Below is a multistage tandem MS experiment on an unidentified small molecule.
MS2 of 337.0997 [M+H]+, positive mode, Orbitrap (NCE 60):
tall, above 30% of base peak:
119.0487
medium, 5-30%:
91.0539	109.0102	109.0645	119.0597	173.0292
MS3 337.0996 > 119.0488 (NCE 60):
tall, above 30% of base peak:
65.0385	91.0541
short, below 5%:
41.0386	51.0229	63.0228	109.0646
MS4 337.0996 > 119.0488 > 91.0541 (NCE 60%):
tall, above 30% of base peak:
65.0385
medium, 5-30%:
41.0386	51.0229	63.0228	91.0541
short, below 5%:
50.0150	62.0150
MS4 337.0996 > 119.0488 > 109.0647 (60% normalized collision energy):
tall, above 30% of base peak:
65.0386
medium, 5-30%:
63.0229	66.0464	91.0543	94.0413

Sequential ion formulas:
C19H17N2O2S+ -(C11H10N2OS)-> C8H7O+ -(CO)-> C7H7+
- Give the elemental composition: C19H16N2O2S
- Translate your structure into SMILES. C1C(c2ccco2)=NN(C(=O)c2cccc(C)c2)C1c1cccs1
